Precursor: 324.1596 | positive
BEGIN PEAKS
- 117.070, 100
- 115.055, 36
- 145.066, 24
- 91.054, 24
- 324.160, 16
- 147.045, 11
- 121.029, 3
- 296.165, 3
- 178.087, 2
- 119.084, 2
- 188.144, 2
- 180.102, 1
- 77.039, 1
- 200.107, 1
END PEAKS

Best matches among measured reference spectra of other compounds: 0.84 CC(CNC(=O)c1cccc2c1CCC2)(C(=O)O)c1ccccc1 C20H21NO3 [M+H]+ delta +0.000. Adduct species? [M+H]+. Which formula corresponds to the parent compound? C20H21NO3. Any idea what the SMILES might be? CN(CC1COc2ccccc2O1)C(=O)C1(c2ccccc2)CC1. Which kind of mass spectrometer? Bruker timsTOF Pro 2. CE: stepped 20/40/60 eV. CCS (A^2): 172.8.
